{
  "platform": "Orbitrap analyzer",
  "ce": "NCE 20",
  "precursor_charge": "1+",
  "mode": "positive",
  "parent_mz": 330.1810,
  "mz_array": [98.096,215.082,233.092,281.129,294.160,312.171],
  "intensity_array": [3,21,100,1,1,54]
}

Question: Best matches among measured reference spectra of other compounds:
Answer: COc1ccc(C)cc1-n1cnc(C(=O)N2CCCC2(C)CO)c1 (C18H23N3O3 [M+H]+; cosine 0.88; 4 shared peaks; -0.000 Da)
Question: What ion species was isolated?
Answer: [M+H]+
Question: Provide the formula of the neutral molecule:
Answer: C18H23N3O3
Question: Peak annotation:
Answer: 312.171 C18H22N3O2+, 215.082 C12H11N2O2+
Question: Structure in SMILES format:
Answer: COc1ccc(C)cc1-n1ccc(C(=O)N(C)CC(O)C2CC2)n1
